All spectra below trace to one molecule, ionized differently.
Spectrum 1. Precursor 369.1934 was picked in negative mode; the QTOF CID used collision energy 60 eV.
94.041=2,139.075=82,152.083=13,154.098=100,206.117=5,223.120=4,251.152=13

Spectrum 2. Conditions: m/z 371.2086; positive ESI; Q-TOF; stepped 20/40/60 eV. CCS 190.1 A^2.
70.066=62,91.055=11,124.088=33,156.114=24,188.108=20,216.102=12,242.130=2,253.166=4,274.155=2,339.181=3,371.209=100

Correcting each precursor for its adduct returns 370.2007 from 369.1934 as [M-H]-; 370.2013 from 371.2086 as [M+H]+.
FORMULA	C20H26N4O3
FRAGMENTS	from the [M-H]- precursor, 251.152 C12H19N4O2-, 223.120 C10H15N4O2-, 154.098 C7H12N3O-, 152.083 C7H10N3O-
SMILES	COCCc1cc(NC(=O)C2CCCN2C(=O)Cc2ccccc2)n(C)n1
